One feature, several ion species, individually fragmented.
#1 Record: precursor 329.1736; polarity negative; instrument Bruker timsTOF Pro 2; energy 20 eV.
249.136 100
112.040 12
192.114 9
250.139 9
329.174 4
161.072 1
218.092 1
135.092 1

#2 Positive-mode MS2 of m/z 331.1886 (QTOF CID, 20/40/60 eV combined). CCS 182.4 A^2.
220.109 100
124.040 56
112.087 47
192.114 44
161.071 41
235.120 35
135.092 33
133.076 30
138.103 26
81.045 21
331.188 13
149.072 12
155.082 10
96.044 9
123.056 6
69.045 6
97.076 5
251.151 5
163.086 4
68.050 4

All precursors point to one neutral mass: 330.1809 from 329.1736 as [M-H]-; 330.1813 from 331.1886 as [M+H]+.
FORMULA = C16H22N6O2
FRAGMENTS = from the [M-H]- precursor, 249.136 C12H17N4O2-, 192.114 C10H14N3O-, 112.040 C5H6NO2-
SMILES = Cc1c(C2C(C(=O)N(C)Cc3ncc[nH]3)CC(=O)N2C)cnn1C
